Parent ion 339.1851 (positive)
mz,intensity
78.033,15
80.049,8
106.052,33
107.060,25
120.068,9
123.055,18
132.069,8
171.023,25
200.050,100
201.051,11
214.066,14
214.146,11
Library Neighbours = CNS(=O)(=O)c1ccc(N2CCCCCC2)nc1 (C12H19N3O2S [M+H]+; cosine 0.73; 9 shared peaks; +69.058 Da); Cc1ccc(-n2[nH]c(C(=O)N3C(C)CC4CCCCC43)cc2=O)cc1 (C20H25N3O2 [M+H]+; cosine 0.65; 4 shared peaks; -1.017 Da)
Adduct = [M+H]+
Neutral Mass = 338.1776
Candidate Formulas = C16H26N4O2S (+0.5 ppm), C17H27N2O3P (+5.6 ppm), C13H25ClF2N6 (-5.6 ppm); 34 CHNOPSFCl formulas within 10 ppm
Formula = C16H26N4O2S
Fragments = 107.060 C6H7N2+, 106.052 C6H6N2+, 78.033 C5H4N+
Smiles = CNS(=O)(=O)c1ccc(N2CCC3(CCN(C)CC3)CC2)nc1
Name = N-methyl-6-{9-methyl-3,9-diazaspiro[5.5]undecan-3-yl}pyridine-3-sulfonamide
Instrument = Bruker timsTOF Pro 2
Collision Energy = 60 eV
Ccs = 192.8
